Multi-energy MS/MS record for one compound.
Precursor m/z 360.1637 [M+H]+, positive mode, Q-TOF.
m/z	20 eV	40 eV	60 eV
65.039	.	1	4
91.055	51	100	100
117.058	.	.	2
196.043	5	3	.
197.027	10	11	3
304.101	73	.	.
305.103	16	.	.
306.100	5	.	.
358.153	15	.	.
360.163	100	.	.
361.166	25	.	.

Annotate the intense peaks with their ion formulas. 197.027 C9H9O3S+, 91.055 C7H7+
Q: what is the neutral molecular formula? C20H25NO3S
Proposed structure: CCC(C)N(Cc1ccccc1)C(=O)c1ccc(C)c(S(C)(=O)=O)c1
